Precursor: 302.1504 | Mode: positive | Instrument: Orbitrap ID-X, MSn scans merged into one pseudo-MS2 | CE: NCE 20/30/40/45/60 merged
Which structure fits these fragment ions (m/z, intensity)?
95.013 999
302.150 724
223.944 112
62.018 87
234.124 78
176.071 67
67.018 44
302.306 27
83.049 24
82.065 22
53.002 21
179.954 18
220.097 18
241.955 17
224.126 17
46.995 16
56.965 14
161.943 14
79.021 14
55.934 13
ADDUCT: [M+H]+
NEUTRAL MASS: 301.1426
PRECURSOR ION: C16H20N3O3+
FRAGMENTS: 234.124 C12H16N3O2+; 176.071 C10H10NO2+; 95.013 C5H3O2+
FORMULA: C16H19N3O3
RDBE: 9
GROUPS: amide; piperidine; furan
SMILES: O=C(c1ccco1)N1CCC(Cc2nc(C3CC3)no2)CC1
